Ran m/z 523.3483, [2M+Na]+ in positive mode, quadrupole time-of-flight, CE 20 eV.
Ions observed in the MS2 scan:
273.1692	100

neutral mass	250.1794
formula	C13H22N4O
fragments	273.1692 C13H22N4NaO+
